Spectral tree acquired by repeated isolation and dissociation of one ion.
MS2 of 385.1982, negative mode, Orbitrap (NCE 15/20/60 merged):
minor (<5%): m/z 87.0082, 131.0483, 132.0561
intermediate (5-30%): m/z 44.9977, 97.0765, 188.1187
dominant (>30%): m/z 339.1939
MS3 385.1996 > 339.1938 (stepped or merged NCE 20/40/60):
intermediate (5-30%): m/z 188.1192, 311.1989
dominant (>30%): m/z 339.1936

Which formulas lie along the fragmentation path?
C19H25N6O3- -(CH2O2)-> C18H23N6O-
How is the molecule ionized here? [M+HCOO]-. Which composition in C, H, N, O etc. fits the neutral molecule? C18H24N6O. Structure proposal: CCC(C)n1ncc2c(C(=O)Nc3c(C)nn(C)c3C)cc(C)nc21.
